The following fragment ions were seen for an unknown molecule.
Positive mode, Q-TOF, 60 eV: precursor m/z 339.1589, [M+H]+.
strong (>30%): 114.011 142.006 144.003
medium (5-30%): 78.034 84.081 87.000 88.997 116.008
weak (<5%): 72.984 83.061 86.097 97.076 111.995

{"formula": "C16H23ClN4O2", "smiles": "Cn1cc(Cl)cc1C(=O)N1CCN(C2CCCCNC2=O)CC1"}
